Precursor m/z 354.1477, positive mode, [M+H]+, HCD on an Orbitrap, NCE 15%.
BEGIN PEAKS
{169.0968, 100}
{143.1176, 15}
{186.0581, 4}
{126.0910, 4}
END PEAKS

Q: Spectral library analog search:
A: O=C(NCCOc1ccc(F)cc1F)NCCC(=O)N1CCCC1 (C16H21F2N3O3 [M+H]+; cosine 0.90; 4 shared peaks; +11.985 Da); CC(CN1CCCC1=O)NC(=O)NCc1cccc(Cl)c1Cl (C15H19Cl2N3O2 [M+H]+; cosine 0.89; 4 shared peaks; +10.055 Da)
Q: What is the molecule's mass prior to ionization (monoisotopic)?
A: 353.1409
Q: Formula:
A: C16H23N3O4S
Q: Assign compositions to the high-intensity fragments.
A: 186.0581 C8H12NO2S+; 169.0968 C8H13N2O2+; 143.1176 C7H15N2O+; 126.0910 C7H12NO+
Q: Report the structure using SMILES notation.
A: CC(CN1CCCC1=O)NC(=O)NCc1ccc(S(C)(=O)=O)cc1
